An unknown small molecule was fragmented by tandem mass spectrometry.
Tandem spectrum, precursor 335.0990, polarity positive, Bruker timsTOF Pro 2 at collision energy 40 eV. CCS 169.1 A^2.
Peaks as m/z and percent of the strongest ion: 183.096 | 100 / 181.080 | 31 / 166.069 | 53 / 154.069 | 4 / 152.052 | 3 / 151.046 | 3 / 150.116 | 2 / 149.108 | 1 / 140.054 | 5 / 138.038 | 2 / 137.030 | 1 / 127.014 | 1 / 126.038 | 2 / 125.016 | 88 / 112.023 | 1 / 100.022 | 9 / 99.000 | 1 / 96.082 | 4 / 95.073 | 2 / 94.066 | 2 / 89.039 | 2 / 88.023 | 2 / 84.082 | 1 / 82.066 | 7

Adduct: [M+H]+
Formula: C17H19ClN2OS
Smiles: Cc1cnc(C2CCN(C(=O)Cc3ccccc3Cl)CC2)s1
